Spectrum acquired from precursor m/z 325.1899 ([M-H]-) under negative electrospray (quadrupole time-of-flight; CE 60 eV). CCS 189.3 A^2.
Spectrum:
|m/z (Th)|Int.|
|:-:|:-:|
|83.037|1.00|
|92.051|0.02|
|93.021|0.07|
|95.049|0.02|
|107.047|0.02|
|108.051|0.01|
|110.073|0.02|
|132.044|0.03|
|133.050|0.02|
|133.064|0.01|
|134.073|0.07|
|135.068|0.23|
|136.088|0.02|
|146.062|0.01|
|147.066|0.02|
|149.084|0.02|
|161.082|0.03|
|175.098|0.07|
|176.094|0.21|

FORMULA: C16H22N8
SMILES: CCCc1cc(NC2CCc3nc(CC)nn3C2)n2ncnc2n1
